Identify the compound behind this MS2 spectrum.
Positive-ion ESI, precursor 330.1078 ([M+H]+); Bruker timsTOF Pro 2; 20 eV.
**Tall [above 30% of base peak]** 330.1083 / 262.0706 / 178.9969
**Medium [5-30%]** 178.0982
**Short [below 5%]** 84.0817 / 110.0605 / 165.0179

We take [M+H]+, so the intact neutral weighs 330.1078 - 1.0073 = 329.1005 Da.
Formula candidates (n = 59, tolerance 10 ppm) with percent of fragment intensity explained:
C11H16ClN7O3 +0.6 ppm, 100%
C10H16N7O4P +1.2 ppm, 100%
C16H15N3O5 -2.0 ppm, 100%
C17H16FN3OS +2.2 ppm, 100%
Product-ion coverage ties C17H16FN3OS with C16H15N3O5; formula assigned as C17H16FN3OS (+2.2 ppm, RDBE 11).
Sub-formulas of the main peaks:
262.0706 C14H13FNOS+, loss of C3H4N2
178.9969 C9H4FOS+, loss of C8H13N3
178.0982 C9H12N3O+, loss of C8H5FS
Identified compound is 1-(4-fluoro-1-benzothiophene-2-carbonyl)-3-(1H-pyrazol-1-yl)piperidine; C17H16FN3OS; O=C(c1cc2c(F)cccc2s1)N1CCCC(n2cccn2)C1
